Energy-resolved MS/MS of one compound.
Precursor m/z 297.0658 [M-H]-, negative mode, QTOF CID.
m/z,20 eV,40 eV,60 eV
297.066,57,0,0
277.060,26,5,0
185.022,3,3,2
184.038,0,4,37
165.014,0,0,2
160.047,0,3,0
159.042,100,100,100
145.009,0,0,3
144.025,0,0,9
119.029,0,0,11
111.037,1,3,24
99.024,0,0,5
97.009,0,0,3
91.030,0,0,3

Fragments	277.060 C14H8F3N2O-; 184.038 C9H5F3N-; 159.042 C8H6F3-; 119.029 C8H4F-; 111.037 C5H4FN2-
Formula	C14H10F4N2O
Smiles	O=C(Cc1cccc(C(F)(F)F)c1)Nc1ccncc1F
